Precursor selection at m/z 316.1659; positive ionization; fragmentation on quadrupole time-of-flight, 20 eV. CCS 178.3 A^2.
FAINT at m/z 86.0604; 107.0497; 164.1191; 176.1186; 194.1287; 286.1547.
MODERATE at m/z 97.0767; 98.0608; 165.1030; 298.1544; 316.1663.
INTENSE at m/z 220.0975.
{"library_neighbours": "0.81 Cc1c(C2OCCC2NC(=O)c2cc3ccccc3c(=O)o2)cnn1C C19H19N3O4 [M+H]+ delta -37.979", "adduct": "[M+H]+", "formula": "C17H21N3O3", "groups": "amide; benzene ring; pyrazole", "smiles": "Cc1c(C2OCCC2NC(=O)COc2ccccc2)cnn1C"}
